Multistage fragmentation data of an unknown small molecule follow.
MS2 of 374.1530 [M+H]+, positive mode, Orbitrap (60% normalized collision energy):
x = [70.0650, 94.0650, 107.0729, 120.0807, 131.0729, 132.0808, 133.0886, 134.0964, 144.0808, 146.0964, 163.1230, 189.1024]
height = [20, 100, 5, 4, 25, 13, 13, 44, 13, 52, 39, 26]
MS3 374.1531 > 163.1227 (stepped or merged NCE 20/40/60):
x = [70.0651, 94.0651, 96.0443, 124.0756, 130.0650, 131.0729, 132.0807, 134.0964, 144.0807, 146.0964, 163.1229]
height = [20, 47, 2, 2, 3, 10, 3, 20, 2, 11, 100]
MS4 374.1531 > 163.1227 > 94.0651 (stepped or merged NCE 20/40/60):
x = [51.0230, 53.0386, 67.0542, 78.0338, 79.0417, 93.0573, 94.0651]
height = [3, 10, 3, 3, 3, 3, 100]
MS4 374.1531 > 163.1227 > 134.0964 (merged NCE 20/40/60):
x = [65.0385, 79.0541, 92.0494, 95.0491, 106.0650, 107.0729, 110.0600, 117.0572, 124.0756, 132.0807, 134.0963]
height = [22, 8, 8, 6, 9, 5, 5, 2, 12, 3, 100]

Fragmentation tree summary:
C19H24N3O3S+ -(C9H9NO3S)-> C10H15N2+ -(C4H7N)-> C6H8N+
C19H24N3O3S+ -(C9H9NO3S)-> C10H15N2+ -(CH3N)-> C9H12N+
What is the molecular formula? C19H23N3O3S
Structural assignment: Cc1cccc(C2CCCN2C(=O)NCc2ccc(S(C)(=O)=O)cc2)n1
